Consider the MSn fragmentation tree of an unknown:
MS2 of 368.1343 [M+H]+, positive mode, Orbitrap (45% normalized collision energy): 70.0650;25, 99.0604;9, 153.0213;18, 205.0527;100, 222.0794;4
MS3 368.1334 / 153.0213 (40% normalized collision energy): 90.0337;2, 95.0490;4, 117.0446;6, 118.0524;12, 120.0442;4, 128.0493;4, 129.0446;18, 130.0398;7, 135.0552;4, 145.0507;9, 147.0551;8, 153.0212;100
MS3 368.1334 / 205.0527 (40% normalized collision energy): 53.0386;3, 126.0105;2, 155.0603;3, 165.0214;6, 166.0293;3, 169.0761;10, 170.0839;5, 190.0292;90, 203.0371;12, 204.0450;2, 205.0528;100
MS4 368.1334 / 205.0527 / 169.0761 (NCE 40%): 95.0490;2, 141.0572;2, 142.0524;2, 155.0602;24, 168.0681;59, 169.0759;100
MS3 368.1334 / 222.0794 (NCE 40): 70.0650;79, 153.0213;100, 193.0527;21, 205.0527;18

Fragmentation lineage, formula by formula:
C18H21ClF2N3O+, minus C11H15F2NO gives C7H6ClN2+
C18H21ClF2N3O+, minus C7H11F2NO gives C11H10ClN2+, minus ClH gives C11H9N2+
C18H21ClF2N3O+, minus C7H8F2O gives C11H13ClN3+
Q: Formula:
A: C18H20ClF2N3O
Q: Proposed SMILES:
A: O=C(C1CCC(F)(F)CC1)N1CCCC1c1nc2ccc(Cl)cc2[nH]1
